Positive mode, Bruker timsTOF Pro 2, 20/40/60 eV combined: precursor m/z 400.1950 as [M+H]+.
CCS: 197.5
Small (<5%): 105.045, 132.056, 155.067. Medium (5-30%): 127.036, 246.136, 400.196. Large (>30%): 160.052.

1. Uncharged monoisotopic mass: 399.1871
2. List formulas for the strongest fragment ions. 246.136 C12H16N5O+, 160.052 C8H6N3O+, 155.067 C9H9F2+, 132.056 C7H6N3+, 127.036 C7H5F2+
3. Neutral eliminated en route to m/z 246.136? C9H8F2
4. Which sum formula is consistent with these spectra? C21H23F2N5O
5. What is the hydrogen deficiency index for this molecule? 12
6. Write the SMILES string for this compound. CCC(c1ccc(F)cc1F)N1CCN(C(=O)c2cnn3ccc(C)nc23)CC1
7. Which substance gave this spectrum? 1-[1-(2,4-difluorophenyl)propyl]-4-{5-methylpyrazolo[1,5-a]pyrimidine-3-carbonyl}piperazine
